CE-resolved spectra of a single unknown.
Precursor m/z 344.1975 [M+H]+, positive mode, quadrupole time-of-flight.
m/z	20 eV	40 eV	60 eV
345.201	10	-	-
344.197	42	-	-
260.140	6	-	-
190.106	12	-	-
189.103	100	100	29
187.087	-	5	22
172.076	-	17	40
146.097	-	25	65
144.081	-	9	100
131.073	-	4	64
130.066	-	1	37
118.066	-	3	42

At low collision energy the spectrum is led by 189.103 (C11H13N2O+); at high energy, 144.081 (C10H10N+) takes over.
{"fragments": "189.103 C11H13N2O+; 187.087 C11H11N2O+; 172.076 C11H10NO+; 146.097 C10H12N+; 144.081 C10H10N+; 131.073 C9H9N+; 130.066 C9H8N+; 118.066 C8H8N+", "formula": "C19H25N3O3", "smiles": "NC(=O)c1cccc2c1CCCN2CC(=O)N1CCOCC1C1CC1"}
